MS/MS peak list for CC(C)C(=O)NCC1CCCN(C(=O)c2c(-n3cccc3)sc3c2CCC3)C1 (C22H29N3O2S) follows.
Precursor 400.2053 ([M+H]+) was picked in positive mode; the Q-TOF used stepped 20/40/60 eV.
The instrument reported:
	130.066 (22)
	141.103 (37)
	154.066 (68)
	155.074 (109)
	167.156 (56)
	171.028 (23)
	173.031 (30)
	185.166 (75)
	188.054 (308)
	216.049 (1000)
	313.138 (26)
	330.165 (21)
	400.207 (303)
CCS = 196.8
